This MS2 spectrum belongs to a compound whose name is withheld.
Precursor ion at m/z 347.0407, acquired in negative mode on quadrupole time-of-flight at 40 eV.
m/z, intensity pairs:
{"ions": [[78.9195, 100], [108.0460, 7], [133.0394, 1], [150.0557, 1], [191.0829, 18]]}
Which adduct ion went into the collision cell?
[M-H]-
So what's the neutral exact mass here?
348.0473
What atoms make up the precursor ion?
C16H16BrN2O2-
Fragment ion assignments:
191.0829 C10H11N2O2-, 108.0460 C6H6NO-, 78.9195 Br-
Which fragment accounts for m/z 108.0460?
C6H6NO-
Neutral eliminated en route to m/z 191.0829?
C6H5Br
Are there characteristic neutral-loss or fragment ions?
78.9195 = bromide
What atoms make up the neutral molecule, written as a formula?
C16H17BrN2O2
How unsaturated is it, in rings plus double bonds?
9
Which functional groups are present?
amide; benzene ring; pyridine; aryl bromide
Library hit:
N-[2-(2-bromophenyl)propan-2-yl]-6-methyl-4-oxo-1,4-dihydropyridine-3-carboxamide
What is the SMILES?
Cc1cc(=O)c(C(=O)NC(C)(C)c2ccccc2Br)c[nH]1
